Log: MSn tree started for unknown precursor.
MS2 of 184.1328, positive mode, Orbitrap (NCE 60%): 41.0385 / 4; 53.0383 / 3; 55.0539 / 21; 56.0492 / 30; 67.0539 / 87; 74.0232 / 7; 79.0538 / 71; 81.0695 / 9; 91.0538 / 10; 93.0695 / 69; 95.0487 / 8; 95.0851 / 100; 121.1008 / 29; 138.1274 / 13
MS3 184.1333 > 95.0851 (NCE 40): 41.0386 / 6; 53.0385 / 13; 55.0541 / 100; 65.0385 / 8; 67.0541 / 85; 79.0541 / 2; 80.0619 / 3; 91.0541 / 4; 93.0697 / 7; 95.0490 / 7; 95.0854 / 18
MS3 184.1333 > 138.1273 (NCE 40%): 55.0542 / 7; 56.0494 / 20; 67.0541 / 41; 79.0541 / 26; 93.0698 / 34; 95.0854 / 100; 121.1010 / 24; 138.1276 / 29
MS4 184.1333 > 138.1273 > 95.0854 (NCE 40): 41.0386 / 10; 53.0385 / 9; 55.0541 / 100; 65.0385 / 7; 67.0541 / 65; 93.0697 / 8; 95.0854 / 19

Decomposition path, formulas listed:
C10H18NO2+ -(C3H7NO2)-> C7H11+
C10H18NO2+ -(CH2O2)-> C9H16N+ -(C2H5N)-> C7H11+
Q: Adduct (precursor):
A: [M+H]+
Q: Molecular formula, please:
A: C10H17NO2
Q: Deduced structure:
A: O=C(O)C1CCC2CCCCC2N1
Q: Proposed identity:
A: decahydroquinoline-2-carboxylic acid
